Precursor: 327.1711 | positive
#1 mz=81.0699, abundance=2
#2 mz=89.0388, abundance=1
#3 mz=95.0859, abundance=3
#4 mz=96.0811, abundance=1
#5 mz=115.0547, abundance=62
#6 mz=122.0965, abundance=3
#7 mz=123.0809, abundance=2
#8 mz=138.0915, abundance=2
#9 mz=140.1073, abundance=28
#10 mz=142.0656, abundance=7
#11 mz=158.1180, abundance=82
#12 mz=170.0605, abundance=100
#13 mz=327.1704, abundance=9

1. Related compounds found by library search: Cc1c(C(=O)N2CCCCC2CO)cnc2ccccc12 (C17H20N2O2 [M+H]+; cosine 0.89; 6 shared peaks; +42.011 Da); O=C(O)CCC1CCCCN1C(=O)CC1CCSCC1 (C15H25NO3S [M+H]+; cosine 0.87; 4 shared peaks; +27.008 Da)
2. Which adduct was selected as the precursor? [M+H]+
3. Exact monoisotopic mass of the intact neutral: 326.1630
4. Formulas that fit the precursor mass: C19H22N2O3 (+2.4 ppm), C14H28FO5P (-6.2 ppm), C14H28F2N2S2 (-7.3 ppm); 40 CHNOPSFCl formulas within 10 ppm
5. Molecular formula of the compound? C19H22N2O3
6. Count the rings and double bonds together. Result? 10
7. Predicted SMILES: O=C(O)CCC1CCCCN1C(=O)c1ccc(-c2ccccc2)[nH]1
8. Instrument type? Bruker timsTOF Pro 2
9. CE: stepped 20/40/60 eV
10. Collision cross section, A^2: 180.8
